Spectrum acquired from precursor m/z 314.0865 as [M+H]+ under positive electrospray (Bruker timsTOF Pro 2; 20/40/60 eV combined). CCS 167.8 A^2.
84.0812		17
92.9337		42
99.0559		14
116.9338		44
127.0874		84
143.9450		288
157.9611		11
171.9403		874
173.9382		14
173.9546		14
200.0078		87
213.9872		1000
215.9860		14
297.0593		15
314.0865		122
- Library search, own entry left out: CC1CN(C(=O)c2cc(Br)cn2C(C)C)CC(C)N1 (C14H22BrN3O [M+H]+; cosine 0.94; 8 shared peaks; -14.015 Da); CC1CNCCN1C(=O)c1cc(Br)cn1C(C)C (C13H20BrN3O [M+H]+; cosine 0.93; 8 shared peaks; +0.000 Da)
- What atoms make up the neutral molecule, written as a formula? C13H20BrN3O
- Parent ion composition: C13H21BrN3O+
- Assigned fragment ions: 213.9872 C8H9BrNO+, 171.9403 C5H3BrNO+, 143.9450 C4H3BrN+, 127.0874 C6H11N2O+
- Please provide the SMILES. N1(C(=O)c2cc(Br)cn2C(C)C)CCC(N)CC1
